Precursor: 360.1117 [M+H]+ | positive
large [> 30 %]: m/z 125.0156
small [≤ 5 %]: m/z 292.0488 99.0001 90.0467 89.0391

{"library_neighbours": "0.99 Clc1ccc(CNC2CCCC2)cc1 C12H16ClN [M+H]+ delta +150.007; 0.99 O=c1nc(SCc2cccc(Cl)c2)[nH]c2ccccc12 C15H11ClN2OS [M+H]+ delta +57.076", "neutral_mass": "359.1037", "formula": "C18H18ClN3O3", "fragments": "125.0156 C7H6Cl+; 89.0391 C7H5+", "smiles": "O=C(O)c1cnc(C(=O)N(Cc2ccccc2Cl)C2CCCC2)cn1", "instrument": "Bruker timsTOF Pro 2", "collision_energy": "20/40/60 eV combined", "ccs": "177.1"}
